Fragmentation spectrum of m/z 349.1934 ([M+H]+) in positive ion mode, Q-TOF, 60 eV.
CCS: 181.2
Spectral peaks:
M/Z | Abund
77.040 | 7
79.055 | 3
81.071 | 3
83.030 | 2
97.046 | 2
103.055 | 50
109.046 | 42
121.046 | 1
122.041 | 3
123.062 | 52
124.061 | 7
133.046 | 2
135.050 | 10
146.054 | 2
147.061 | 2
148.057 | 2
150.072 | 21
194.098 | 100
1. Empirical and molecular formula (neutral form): C19H25FN2O3
2. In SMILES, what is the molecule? O=C(C(c1ccccc1F)N1CCOCC1)N1CCC12CCOCC2
